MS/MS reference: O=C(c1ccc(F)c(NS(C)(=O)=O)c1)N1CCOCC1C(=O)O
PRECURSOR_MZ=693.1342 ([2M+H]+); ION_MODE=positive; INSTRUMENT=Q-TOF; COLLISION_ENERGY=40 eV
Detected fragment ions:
large (>30%): 216.0127 [C8H7FNO3S+]. medium (5-30%): 301.0655 [C12H14FN2O4S+],86.0607 [C4H8NO+]. small (<5%): 218.0096.
CCS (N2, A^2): 235.5
